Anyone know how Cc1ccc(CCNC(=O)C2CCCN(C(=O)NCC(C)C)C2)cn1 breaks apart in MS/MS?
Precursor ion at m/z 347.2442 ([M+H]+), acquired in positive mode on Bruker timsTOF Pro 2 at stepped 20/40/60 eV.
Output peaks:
347.245 26 C19H31N4O2+
248.176 100 C14H22N3O+
163.087 32 C9H11N2O+
137.108 25 C8H13N2+
120.081 30 C8H10N+
112.076 11 C6H10NO+
84.081 33 C5H10N+
CCS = 181.9
